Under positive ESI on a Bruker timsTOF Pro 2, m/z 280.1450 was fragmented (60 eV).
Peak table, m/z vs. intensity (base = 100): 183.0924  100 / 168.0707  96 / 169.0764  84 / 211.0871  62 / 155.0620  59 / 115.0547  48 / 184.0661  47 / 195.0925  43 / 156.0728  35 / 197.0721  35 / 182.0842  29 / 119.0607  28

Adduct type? [M+H]+. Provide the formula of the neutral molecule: C17H17N3O. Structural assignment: CC(=Cc1cccc(OCCCC#N)c1)c1cnccn1.
